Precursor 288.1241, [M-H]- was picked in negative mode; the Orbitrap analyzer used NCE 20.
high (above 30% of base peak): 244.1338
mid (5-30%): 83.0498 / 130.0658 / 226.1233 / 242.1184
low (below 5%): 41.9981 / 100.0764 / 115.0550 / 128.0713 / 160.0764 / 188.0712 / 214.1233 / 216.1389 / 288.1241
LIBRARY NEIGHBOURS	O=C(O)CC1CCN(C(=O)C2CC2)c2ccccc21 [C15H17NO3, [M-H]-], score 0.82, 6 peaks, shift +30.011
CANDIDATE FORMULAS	C16H19NO4 (-0.1 ppm), C8H21ClFN5O3 (-1.1 ppm), C11H20ClN5O2 (+2.8 ppm), C10H20N5O3P (+3.5 ppm), C11H19F4NO3 (+4.4 ppm); 13 CHNOPSFCl formulas within 5 ppm
FORMULA	C16H19NO4
NEUTRAL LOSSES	CO2 (carbon dioxide) to 244.1338; CH2O2 (formic acid (or H2O + CO)) to 242.1184
DIAGNOSTIC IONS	41.9981 = cyanate
SMILES	O=C(NC1(C(=O)O)CCc2ccccc21)C1CCCCO1
